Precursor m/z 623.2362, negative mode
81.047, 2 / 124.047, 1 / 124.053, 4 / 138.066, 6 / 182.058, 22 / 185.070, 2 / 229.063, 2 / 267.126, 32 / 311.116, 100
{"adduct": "[2M-H]-", "formula": "C16H16N4O3", "precursor_ion": "C32H31N8O6-", "smiles": "Cc1cc(C(=O)NC(Cc2c[nH]c3ccccc23)C(=O)O)n[nH]1", "instrument": "Bruker timsTOF Pro 2", "collision_energy": "40 eV", "ccs": "238.0"}
